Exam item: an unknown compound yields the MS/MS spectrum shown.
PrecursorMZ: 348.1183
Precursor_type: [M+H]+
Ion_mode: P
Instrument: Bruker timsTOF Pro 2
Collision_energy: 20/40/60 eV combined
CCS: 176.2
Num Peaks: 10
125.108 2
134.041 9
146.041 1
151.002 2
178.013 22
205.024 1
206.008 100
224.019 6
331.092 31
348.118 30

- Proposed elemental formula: C17H18FN3O2S
- Resolved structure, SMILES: CC1CCC(C(N)=O)CN1C(=O)c1csc(-c2ccccc2F)n1
